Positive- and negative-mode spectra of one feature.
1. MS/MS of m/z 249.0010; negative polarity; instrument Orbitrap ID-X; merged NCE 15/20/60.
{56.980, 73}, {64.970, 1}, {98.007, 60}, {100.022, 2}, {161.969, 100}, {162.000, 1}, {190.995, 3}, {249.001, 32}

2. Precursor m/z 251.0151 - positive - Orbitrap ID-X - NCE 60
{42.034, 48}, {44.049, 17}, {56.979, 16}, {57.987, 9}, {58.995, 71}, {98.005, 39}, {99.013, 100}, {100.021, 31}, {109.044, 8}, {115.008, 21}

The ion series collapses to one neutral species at 250.0083 from 249.0010 as [M-H]-, 250.0078 from 251.0151 as [M+H]+.
Which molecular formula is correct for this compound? C7H10N2O4S2
Main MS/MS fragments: from the [M-H]- precursor, 161.969 C4H4NO2S2-; 98.007 C4H4NS-
Predicted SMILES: Cc1ncc(S(=O)(=O)N(C)CC(=O)O)s1
